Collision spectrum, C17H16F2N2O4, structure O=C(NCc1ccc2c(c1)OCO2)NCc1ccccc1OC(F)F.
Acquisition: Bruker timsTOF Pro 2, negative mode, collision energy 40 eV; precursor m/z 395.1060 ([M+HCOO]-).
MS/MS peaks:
MZ         rel. int.
---------------------
122.0610   100
132.0522   3
148.0390   5
160.0456   10
